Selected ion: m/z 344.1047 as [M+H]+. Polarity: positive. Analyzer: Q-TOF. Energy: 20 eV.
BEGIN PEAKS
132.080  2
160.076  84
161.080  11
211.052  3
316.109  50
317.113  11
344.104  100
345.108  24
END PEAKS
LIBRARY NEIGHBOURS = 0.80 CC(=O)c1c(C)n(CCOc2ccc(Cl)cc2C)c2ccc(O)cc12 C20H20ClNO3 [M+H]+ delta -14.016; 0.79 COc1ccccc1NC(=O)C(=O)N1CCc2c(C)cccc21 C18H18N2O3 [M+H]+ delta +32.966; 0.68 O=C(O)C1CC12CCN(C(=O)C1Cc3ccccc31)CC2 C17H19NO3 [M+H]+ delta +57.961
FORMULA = C17H14FN3O4
SMILES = C1C(=O)Nc2ccc(C(C)NC(=O)c3ccc([N+](=O)[O-])cc3F)cc21
NAME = 2-fluoro-4-nitro-N-[1-(2-oxo-2,3-dihydro-1H-indol-5-yl)ethyl]benzamide
